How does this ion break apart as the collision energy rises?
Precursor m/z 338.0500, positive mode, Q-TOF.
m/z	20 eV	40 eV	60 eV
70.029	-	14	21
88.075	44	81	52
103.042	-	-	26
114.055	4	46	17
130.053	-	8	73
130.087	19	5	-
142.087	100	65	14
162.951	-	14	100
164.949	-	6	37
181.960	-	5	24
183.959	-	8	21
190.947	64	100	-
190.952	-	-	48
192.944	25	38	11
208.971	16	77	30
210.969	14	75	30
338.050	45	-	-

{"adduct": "[M+H]+", "formula": "C14H16BrN3O2", "smiles": "N#Cc1cc(Br)ccc1NCCC(=O)N1CCOCC1"}
